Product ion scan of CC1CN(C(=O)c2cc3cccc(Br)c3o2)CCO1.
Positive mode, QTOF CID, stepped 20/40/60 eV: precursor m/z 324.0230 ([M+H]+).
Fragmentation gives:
INTENSE, > 30 %: 222.940 [C9H4BrO2+] 166.950 [C7H4Br+] 324.024 [C14H15BrNO3+]. MODERATE, 5–30 %: 266.967 [C11H8BrO3+]. FAINT, ≤ 5 %: 88.032 [C7H4+] 84.082 [C5H10N+] 265.982 [C11H9BrNO2+] 194.945 [C8H4BrO+].
CCS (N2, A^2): 163.5
